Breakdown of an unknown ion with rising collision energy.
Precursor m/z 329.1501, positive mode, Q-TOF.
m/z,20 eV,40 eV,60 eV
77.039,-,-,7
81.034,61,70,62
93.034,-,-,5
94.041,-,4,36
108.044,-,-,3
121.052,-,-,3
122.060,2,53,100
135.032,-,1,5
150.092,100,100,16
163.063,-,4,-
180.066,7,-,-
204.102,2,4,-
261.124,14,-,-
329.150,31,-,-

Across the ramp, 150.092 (C9H12NO+) is the base peak at the low end and 122.060 (C7H8NO+) at the high end.
Adduct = [M+H]+
Fragments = 261.124 C14H17N2O3+, 150.092 C9H12NO+, 122.060 C7H8NO+, 94.041 C6H6O+, 81.034 C5H5O+
Formula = C18H20N2O4
Smiles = CCOc1ccc(N2CC(C(=O)NCc3ccco3)CC2=O)cc1
Name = 1-(4-ethoxyphenyl)-N-[(furan-2-yl)methyl]-5-oxopyrrolidine-3-carboxamide
